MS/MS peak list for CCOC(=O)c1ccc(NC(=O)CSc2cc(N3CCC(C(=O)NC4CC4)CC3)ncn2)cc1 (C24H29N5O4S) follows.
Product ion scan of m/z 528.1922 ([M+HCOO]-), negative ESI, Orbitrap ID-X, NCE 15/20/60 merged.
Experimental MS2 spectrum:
482.185 100% C24H28N5O4S-
257.102 67%
135.030 54%
181.031 51%
166.007 47% C6H4N3OS-
140.028 45% C5H6N3S-
126.012 41% C4H4N3S-
277.111 30%
317.106 25%
164.070 18%
109.051 18%
153.000 13%
65.014 12%
193.031 12%
221.026 11%
351.144 11%
220.053 10%
185.082 9%
269.102 8%
125.004 7%
